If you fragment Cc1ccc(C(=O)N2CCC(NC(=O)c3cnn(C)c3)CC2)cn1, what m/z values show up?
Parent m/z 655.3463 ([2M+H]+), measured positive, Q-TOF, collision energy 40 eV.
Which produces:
(84.078,34)
(92.052,56)
(109.039,410) (C5H5N2O+)
(110.047,60)
(328.178,1000) (C17H22N5O2+)
